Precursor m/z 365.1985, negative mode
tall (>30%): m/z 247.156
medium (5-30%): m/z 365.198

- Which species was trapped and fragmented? [M-H]-
- neutral_monoisotopic_mass: 366.2056
- From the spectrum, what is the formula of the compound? C21H26N4O2
- Which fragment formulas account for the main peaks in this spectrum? 247.156 C13H19N4O-
- Give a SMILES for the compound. Cn1nc2c(c1NC(=O)C1CCCN(C(=O)Cc3ccccc3)C1)CCC2
- MS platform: Orbitrap ID-X
- Collision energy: NCE 20%
